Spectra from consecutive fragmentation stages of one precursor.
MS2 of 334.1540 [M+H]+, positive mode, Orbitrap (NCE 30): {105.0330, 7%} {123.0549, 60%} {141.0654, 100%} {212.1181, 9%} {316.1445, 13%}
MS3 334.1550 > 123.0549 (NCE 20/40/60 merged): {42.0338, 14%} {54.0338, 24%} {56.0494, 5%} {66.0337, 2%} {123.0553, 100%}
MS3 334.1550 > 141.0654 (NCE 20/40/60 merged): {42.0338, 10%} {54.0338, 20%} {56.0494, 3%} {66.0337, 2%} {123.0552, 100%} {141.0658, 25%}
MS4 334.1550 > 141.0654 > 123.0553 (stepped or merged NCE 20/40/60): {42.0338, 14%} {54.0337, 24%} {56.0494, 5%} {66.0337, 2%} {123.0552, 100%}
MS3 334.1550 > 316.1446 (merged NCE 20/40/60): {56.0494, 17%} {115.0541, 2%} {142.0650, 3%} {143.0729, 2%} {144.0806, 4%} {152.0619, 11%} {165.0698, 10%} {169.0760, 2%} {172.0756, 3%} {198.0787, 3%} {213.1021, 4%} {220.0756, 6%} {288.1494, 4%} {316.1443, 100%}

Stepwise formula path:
C20H20N3O2+ -(C14H13NO)-> C6H7N2O+
C20H20N3O2+ -(H2O)-> C20H18N3O+
{"formula": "C20H19N3O2", "smiles": "Cc1ccc(NC(=O)c2cc(C)n(C)n2)c(C(=O)c2ccccc2)c1"}
